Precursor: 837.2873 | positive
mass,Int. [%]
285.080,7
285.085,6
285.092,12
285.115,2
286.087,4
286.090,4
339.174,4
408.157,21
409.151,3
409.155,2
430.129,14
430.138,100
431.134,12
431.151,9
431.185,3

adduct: [2M+Na]+
neutral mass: 407.1481
formula: C22H21N3O5
rdbe: 14
smiles: C=CCN1C(=O)c2ccc(C(=O)N(C)CC(=O)Nc3ccc(OC)cc3)cc2C1=O
instrument: Bruker timsTOF Pro 2
collision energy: 20 eV
ccs: 281.5
